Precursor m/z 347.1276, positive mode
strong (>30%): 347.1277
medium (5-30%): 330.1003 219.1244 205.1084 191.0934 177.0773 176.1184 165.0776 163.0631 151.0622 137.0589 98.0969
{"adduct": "[M+H]+", "neutral_mass": "346.1197", "formula": "C17H19ClN4O2", "precursor_ion": "C17H20ClN4O2+", "smiles": "NC(=O)c1ccc(N2CCCC(COc3ccccc3Cl)C2)nn1", "instrument": "Bruker timsTOF Pro 2", "collision_energy": "stepped 20/40/60 eV", "ccs": "177.2"}
